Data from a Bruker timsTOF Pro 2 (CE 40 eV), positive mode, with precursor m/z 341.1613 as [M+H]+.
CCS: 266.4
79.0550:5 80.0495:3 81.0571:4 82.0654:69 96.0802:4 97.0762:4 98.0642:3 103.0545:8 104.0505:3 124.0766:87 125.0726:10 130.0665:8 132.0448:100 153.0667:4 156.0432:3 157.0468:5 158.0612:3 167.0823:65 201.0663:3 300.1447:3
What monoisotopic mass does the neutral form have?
340.1535
Formulas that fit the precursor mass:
C15H29FO3S2 (-0.6 ppm), C11H20N10OS (-0.6 ppm), C18H20N4O3 (+1.4 ppm); 52 CHNOPSFCl formulas within 10 ppm
Based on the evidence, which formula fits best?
C18H20N4O3
Interpret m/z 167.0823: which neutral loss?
C10H10N2O
Annotated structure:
Cc1noc(C)c1C(C)NC(=O)N1CC(Oc2ccc(C#N)cc2)C1
